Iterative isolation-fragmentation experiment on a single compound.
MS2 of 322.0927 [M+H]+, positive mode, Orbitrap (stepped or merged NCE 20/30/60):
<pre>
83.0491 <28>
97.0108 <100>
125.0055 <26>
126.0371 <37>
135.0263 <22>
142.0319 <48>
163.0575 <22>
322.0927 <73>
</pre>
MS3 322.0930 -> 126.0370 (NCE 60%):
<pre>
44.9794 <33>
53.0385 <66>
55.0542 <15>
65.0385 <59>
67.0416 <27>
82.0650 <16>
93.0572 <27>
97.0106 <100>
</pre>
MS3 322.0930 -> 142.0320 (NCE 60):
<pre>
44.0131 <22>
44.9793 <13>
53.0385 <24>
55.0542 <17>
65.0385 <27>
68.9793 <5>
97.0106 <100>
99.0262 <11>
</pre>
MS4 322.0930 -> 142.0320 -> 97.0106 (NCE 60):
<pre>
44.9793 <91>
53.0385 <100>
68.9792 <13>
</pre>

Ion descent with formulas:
C16H20NO2S2+ -(C10H12O2S)-> C6H8NS+
C16H20NO2S2+ -(C10H12OS)-> C6H8NOS+ -(CH3NO)-> C5H5S+
formula: C16H19NO2S2
smiles: O=C(Cc1cccs1)NCC1(c2cccs2)CCOCC1
